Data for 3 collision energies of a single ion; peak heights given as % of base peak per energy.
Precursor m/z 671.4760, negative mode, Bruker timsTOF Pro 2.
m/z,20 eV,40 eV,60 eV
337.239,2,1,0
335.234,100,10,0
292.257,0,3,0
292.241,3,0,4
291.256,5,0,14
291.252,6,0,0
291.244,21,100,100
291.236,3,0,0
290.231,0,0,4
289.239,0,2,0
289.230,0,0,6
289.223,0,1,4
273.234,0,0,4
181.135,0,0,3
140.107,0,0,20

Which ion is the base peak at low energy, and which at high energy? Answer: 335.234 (C19H31N2O3-) and 291.244 (C18H31N2O-), respectively.
What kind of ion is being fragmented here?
[2M-H]-
Which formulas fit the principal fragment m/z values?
335.234 C19H31N2O3-; 291.244 C18H31N2O-; 140.107 C8H14NO-
Which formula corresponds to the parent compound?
C19H32N2O3
SMILES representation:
O=C(O)C1(C(=O)NCC2CCN(CC3CC3)CC2)CCCCCC1
